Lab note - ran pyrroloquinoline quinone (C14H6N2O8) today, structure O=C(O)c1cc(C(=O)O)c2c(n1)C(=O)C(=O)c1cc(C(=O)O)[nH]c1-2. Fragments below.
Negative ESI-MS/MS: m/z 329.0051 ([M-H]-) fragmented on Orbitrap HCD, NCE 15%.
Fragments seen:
241.0246 = 1000; 285.0142 = 557
329.0037 = 134; 197.0345 = 25
